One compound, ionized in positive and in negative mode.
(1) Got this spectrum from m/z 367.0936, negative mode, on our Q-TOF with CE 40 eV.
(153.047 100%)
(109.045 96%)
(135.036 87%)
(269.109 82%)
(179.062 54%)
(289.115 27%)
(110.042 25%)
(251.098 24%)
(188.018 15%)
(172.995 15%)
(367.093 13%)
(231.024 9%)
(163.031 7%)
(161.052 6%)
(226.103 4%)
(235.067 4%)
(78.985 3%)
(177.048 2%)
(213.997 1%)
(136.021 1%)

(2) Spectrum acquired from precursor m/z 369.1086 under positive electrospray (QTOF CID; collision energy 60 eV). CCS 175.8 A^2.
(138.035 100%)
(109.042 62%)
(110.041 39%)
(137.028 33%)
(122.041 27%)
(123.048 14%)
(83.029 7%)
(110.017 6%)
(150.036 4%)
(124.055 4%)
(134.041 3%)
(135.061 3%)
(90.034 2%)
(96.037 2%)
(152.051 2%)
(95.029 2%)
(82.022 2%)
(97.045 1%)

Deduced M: 368.1009 from 367.0936 as [M-H]-; 368.1013 from 369.1086 as [M+H]+.
- Molecular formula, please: C17H18F2N2O3S
- Which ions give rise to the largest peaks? from the [M-H]- precursor, 289.115 C16H15F2N2O-; 269.109 C16H14FN2O-; 153.047 C7H6FN2O-; 135.036 C7H4FN2-; 109.045 C7H6F-
- Any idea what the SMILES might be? CC(Cc1ccccc1F)NC(=O)c1cc(F)ccc1NS(C)(=O)=O
